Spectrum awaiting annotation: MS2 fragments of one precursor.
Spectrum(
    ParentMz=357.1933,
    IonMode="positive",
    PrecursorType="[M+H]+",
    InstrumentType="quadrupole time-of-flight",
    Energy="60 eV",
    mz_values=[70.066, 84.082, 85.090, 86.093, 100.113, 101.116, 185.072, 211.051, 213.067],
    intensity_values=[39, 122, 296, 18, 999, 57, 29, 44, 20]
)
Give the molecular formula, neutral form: C19H24N4O3
Annotation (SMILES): CC(C)C(C(=O)Nc1ccc(Oc2cccc(C(N)=O)c2)nc1)N(C)C
Give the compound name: 3-({5-[(2R)-2-(dimethylamino)-3-methylbutanamido]pyridin-2-yl}oxy)benzamide
